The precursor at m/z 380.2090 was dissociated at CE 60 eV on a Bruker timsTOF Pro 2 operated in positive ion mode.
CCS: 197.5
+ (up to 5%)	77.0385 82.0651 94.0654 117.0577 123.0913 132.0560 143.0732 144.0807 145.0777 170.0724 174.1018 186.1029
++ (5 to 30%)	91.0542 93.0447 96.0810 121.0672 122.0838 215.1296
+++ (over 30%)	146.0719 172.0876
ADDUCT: [M+H]+
CANDIDATE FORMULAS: C10H28ClF2N9O2 (-1.4 ppm), C21H25N5O2 (+2.4 ppm), C18H35ClNO3P (-6.8 ppm); 43 CHNOPSFCl formulas within 10 ppm
FORMULA: C21H25N5O2
GROUPS: amide; methoxy; tertiary amine; benzene ring; pyridine; piperidine
SMILES: COc1cccc(CNC(=O)CN2CCCC(c3nnc4ccccn34)C2)c1
